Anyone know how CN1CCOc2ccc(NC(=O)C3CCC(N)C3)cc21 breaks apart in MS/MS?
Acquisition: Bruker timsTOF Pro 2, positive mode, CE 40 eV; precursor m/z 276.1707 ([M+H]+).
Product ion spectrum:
67.0547/0.091
69.0708/0.119
84.0815/0.161
112.0762/0.519
120.0449/0.102
135.0922/0.803
137.0714/0.300
148.0761/0.520
150.0794/0.294
163.0869/0.148
165.1027/1.000
258.1606/0.067
CCS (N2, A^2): 171.5
